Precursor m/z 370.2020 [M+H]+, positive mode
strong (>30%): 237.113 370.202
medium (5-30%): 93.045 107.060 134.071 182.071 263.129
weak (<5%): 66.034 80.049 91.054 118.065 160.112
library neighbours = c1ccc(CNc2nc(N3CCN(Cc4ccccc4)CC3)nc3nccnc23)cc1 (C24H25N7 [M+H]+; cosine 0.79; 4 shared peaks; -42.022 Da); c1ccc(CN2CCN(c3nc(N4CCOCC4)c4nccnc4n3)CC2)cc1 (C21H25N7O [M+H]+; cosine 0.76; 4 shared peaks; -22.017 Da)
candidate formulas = C16H33Cl2N3O2 (-0.7 ppm), C14H29ClFN5O3 (+1.2 ppm), C23H23N5 (-1.7 ppm), C22H27NO4 (+1.9 ppm), C20H24FN5O (-4.8 ppm); 22 CHNOPSFCl formulas within 5 ppm
formula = C23H23N5
groups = aniline nitrogen, benzene ring, piperazine, pyrazole
smiles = Cc1ccccc1N1CCN(c2nccn3nc(-c4ccccc4)cc23)CC1
name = 1-(2-METHYLPHENYL)-4-{2-PHENYLPYRAZOLO[1,5-A]PYRAZIN-4-YL}PIPERAZINE
instrument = Orbitrap ID-X, MSn scans merged into one pseudo-MS2
collision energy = merged NCE 20/30/40/60
